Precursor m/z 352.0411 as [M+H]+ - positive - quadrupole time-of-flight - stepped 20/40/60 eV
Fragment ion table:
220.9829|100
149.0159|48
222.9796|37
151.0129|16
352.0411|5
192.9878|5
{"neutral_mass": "351.0332", "formula": "C16H14ClNO4S", "fragments": "220.9829 C11H6ClOS+; 192.9878 C10H6ClS+", "rdbe": "10", "smiles": "O=C(O)C1CN(C(=O)c2ccc(-c3ccc(Cl)cc3)s2)CCO1"}
